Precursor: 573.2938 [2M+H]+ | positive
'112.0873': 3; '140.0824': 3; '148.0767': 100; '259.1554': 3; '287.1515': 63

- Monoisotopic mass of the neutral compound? 286.1430
- Anyone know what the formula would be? C15H18N4O2
- Key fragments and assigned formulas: 287.1515 C15H19N4O2+; 148.0767 C9H10NO+
- Hydrogen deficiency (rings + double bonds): 9
- What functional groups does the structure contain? amide, secondary amine, benzene ring, pyrazole
- Structure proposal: Cc1c(NC(=O)C2NCCOc3ccccc32)cnn1C
- MS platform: Bruker timsTOF Pro 2
- Collision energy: 40 eV
- CCS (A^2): 222.7
